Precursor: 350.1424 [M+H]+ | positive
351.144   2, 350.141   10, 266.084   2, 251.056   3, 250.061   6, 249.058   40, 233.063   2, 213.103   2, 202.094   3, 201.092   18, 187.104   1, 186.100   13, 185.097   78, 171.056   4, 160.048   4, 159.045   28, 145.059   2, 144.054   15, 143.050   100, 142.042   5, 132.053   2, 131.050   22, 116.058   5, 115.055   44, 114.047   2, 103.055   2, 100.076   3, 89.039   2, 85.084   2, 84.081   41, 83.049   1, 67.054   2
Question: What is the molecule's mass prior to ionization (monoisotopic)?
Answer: 349.1348
Question: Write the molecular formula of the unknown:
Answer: C18H23NO4S
Question: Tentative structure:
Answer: CCCOc1ccc2cc(S(=O)(=O)NCC3CCCO3)ccc2c1
Question: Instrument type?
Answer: Bruker timsTOF Pro 2
Question: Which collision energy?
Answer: stepped 20/40/60 eV
Question: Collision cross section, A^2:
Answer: 188.4
